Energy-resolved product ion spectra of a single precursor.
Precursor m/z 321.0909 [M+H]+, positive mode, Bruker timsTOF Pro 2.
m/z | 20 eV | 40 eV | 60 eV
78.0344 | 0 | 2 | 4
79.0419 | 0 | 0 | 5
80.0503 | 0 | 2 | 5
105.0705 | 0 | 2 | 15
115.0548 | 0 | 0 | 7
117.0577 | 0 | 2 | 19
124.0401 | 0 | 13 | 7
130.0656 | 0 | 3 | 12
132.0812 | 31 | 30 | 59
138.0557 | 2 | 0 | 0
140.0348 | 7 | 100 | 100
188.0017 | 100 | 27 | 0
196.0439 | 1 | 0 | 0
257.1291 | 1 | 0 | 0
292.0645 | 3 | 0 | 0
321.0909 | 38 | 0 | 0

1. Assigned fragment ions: 188.0017 C6H6NO4S+, 132.0812 C9H10N+, 130.0656 C9H8N+, 124.0401 C6H6NO2+, 117.0577 C8H7N+, 105.0705 C8H9+
2. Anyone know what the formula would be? C15H16N2O4S
3. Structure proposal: c12ccccc1CCN(S(=O)(=O)c1cc(C(=O)O)n(C)c1)C2
